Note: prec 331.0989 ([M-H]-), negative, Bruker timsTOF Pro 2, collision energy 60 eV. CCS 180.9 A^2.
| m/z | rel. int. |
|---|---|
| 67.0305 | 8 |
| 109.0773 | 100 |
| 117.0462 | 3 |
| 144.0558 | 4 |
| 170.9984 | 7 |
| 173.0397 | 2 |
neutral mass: 332.1055
precursor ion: C14H15N6O2S-
fragments: 109.0773 C6H9N2-, 67.0305 C3H3N2-
formula: C14H16N6O2S
rdbe: 10
groups: aniline nitrogen, sulfonamide, benzene ring, pyrazole
name: N-(1-phenyl-1H-1,2,4-triazol-3-yl)-1-(propan-2-yl)-1H-pyrazole-4-sulfonamide
smiles: n1(-c2ccccc2)cnc(NS(=O)(=O)c2cnn(C(C)C)c2)n1
